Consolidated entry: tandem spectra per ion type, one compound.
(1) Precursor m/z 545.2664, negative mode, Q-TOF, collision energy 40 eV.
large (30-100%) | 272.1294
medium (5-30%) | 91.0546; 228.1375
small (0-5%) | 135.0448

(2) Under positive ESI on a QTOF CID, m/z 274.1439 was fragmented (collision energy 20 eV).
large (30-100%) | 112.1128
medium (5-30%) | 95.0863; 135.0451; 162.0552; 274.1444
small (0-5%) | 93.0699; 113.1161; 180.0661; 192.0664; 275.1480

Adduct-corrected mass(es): 273.1368 from 545.2664 as [2M-H]-; 273.1366 from 274.1439 as [M+H]+.
formula	C16H19NO3
fragments	from the [M+H]+ precursor, 162.0552 C9H8NO2+; 135.0451 C8H7O2+; 112.1128 C7H14N+; 95.0863 C7H11+
smiles	O=C(Cc1cccc(C(=O)O)c1)NCC1(C2CC2)CC1
